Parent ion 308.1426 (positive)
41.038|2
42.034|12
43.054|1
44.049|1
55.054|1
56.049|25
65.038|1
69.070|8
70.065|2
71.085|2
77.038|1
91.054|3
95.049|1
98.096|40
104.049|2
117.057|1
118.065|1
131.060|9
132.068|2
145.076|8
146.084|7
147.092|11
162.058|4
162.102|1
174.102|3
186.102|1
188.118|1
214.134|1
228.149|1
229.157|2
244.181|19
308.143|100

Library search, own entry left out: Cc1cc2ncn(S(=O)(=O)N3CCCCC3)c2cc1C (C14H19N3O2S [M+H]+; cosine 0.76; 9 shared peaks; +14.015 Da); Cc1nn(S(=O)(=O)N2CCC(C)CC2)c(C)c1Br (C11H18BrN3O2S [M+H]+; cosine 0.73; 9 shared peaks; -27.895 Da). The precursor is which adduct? [M+H]+. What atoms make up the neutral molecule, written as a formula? C15H21N3O2S. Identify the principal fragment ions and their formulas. 98.096 C6H12N+, 56.049 C3H6N+, 42.034 C2H4N+. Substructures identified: sulfonamide; benzene ring; piperidine; imidazole. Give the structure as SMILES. Cc1cc2ncn(S(=O)(=O)N3CCC(C)CC3)c2cc1C. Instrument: Orbitrap ID-X, MSn scans merged into one pseudo-MS2. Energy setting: merged NCE 20/30/40/60.
